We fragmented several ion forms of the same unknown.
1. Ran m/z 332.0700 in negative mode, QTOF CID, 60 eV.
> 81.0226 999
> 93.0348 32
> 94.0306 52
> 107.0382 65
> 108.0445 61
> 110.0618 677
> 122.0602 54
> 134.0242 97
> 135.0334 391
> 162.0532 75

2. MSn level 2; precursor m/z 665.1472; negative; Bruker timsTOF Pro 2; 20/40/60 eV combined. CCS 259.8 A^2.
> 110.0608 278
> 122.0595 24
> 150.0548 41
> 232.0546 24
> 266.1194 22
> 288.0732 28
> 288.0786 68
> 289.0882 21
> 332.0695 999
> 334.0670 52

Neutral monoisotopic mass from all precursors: 333.0773 from 332.0700 as [M-H]-, 333.0772 from 665.1472 as [2M-H]-.
1. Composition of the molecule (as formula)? C17H16ClNO4
2. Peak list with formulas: from the [2M-H]- precursor, 332.0695 C17H15ClNO4-, 150.0548 C8H8NO2-, 110.0608 C6H8NO-
3. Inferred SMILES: Cc1oc(CNC(=O)C2CC2c2cccc(Cl)c2)cc1C(=O)O
4. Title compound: 5-({[2-(3-chlorophenyl)cyclopropyl]formamido}methyl)-2-methylfuran-3-carboxylic acid
